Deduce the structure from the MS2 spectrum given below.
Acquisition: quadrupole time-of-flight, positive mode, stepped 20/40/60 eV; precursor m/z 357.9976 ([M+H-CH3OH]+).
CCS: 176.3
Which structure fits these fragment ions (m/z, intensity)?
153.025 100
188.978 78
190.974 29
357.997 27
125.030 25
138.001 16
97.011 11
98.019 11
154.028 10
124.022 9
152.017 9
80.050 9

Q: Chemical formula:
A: C15H16ClNO5S2
Q: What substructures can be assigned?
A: ester, methoxy, sulfonamide, benzene ring, thiophene, aryl chloride
Q: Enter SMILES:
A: COC(=O)c1c(NS(=O)(=O)c2ccc(OC)c(Cl)c2)sc(C)c1C
